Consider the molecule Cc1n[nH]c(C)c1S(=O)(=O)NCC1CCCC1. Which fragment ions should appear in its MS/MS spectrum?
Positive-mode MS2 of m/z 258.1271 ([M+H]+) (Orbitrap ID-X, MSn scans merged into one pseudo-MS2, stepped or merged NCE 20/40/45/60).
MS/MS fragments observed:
55.0542 11 C4H7+
56.0494 11 C3H6N+
95.0603 7 C5H7N2+
97.0759 77 C5H9N2+
111.0552 6
159.0222 20 C5H7N2O2S+
176.0488 26 C5H10N3O2S+
258.1271 100 C11H20N3O2S+
